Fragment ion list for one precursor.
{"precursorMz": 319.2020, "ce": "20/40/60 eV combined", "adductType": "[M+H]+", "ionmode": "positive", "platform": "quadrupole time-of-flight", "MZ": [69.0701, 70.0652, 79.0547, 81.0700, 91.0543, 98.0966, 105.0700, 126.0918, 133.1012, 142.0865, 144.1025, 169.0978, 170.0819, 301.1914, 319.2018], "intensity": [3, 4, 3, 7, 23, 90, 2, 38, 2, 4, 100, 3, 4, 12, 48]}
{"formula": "C18H26N2O3", "name": "5-methyl-1-[(2-methyl-2-phenylpropyl)carbamoyl]piperidine-3-carboxylic acid", "smiles": "C(=O)(O)C1CC(C)CN(C(=O)NCC(C)(C)c2ccccc2)C1"}
